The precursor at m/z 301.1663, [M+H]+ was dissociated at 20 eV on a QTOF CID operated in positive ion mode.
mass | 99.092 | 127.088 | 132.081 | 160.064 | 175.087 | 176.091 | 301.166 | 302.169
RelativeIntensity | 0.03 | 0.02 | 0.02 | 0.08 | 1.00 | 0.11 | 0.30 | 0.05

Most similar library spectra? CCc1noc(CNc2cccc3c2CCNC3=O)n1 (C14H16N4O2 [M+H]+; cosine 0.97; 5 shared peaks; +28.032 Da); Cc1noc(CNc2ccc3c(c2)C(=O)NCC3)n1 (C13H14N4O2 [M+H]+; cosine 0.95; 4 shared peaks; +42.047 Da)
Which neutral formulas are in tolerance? C9H20N10S (-1.0 ppm), C16H20N4O2 (+1.3 ppm), C11H23F3N4S (-1.8 ppm), C11H20F4N4O (+5.7 ppm), C9H25FN6S2 (+8.0 ppm); 26 CHNOPSFCl formulas within 10 ppm
Assigned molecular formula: C16H20N4O2
Assign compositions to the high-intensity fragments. 175.087 C10H11N2O+; 160.064 C9H8N2O+
Give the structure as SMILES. CCCCc1noc(CNc2cccc3c2CCNC3=O)n1
